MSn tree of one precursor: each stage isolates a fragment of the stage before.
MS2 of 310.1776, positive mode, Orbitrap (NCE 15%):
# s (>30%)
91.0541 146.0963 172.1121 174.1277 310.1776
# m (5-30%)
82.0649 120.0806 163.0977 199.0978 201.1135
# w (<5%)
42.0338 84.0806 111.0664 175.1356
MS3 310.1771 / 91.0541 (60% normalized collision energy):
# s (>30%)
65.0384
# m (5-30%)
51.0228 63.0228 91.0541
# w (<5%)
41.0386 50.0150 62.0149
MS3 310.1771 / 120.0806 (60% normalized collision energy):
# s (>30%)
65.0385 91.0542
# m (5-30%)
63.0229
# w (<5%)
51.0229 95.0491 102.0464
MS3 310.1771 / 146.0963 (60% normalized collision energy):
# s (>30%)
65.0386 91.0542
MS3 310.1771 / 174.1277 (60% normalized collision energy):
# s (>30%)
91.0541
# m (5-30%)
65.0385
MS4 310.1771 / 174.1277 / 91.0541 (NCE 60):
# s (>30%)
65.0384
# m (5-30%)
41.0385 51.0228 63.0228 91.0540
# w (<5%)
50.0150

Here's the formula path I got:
C16H20N7+, minus C9H13N7 gives C7H7+
C16H20N7+, minus C8H10N6 gives C8H10N+
C16H20N7+, minus C6H8N6 gives C10H12N+
C16H20N7+, minus C4H4N6 gives C12H16N+, minus C5H9N gives C7H7+
{"adduct": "[M+H]+", "formula": "C16H19N7", "name": "N-(1-benzylpiperidin-4-yl)tetrazolo[1,5-b]pyridazin-6-amine", "smiles": "c1ccc(CN2CCC(Nc3ccc4nnnn4n3)CC2)cc1"}
